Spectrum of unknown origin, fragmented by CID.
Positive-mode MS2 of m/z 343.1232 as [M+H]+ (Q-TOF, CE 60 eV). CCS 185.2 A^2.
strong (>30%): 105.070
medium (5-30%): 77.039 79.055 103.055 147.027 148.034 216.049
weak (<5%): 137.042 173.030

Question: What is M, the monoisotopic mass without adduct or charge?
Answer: 342.1150
Question: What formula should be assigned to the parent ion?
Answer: C17H19N4O2S+
Question: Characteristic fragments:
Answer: 77.039 = phenyl
Question: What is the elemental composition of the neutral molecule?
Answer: C17H18N4O2S
Question: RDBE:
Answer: 11
Question: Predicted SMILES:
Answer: Cc1ccc(Cc2nc(C(=O)NC(C)(C)c3ncon3)cs2)cc1
